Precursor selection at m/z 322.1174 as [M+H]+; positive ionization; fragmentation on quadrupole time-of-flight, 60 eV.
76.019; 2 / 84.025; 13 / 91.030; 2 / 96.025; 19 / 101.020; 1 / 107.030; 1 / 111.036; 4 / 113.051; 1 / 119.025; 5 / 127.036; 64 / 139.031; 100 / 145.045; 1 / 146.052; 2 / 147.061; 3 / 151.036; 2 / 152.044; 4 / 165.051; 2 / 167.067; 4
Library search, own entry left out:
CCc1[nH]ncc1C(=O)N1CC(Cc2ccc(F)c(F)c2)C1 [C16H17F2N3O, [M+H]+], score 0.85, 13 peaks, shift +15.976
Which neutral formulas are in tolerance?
C16H14F3N3O (+3.8 ppm), C9H22F2N3O3PS (+4.3 ppm), C11H23ClF2NO3P (+9.1 ppm); 51 CHNOPSFCl formulas within 10 ppm
Candidate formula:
C16H14F3N3O
Which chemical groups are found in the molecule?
urea; benzene ring; pyridine; pyrrolidine; aryl fluoride
Molecular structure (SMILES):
O=C(Nc1cncc(F)c1)N1CCCC1c1ccc(F)cc1F
